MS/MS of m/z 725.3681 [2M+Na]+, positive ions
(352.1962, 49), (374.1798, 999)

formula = C16H25N5O4
instrument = Bruker timsTOF Pro 2
collision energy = 20 eV
